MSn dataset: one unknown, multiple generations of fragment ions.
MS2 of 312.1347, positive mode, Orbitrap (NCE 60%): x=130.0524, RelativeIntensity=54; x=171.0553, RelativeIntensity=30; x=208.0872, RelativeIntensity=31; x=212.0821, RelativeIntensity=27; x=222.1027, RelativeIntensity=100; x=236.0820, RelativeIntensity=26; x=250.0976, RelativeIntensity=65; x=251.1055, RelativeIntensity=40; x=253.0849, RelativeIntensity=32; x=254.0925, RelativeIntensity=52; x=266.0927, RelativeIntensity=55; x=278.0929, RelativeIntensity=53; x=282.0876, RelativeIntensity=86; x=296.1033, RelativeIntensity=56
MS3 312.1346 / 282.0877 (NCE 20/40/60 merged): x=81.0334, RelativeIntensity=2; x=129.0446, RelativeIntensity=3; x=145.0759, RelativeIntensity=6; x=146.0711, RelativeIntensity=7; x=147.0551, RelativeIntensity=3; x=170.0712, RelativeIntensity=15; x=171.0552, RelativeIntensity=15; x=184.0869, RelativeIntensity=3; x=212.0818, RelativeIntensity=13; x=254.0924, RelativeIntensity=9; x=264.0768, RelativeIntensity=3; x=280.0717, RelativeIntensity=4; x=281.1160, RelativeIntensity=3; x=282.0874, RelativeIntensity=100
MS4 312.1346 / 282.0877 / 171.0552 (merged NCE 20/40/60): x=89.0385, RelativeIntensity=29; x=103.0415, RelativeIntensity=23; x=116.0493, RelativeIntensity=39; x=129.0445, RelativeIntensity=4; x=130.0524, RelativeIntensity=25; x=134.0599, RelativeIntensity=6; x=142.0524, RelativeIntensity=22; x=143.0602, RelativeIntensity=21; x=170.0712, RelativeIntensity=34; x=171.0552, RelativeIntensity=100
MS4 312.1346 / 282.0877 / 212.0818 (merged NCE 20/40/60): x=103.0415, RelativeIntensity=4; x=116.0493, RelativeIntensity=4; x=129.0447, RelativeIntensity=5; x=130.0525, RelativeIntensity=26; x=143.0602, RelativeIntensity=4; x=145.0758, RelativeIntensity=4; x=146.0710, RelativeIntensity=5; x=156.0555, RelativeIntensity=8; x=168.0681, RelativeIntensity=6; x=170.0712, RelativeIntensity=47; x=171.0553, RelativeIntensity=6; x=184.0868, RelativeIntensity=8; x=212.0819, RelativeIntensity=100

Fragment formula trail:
C17H18N3O3+, minus C2H6 gives C15H12N3O3+
What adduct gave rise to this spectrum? [M+H]+
Which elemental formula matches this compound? C17H17N3O3
In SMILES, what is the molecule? COc1cc(Nc2ncnc3ccccc23)cc(OC)c1OC
